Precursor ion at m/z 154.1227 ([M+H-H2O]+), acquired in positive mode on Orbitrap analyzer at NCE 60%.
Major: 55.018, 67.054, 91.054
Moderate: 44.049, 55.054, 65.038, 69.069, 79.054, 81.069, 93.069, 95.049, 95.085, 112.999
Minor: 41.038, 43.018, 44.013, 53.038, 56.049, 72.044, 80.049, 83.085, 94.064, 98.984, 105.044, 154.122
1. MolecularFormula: C9H17NO2
2. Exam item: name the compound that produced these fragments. gabapentin
3. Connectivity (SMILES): NCC1(CC(=O)O)CCCCC1
